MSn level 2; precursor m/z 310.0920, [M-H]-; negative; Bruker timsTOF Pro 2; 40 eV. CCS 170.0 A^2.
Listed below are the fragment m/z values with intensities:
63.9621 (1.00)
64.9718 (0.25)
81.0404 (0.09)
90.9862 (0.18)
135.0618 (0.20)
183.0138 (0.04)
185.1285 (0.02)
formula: C15H18FNO3S
groups: amide, sulfone, benzene ring, aryl fluoride
smiles: C1CC1(C(=O)NCC1CCS(=O)(=O)C1)c1ccc(F)cc1
name: N-[(1,1-dioxo-1lambda6-thiolan-3-yl)methyl]-1-(4-fluorophenyl)cyclopropane-1-carboxamide
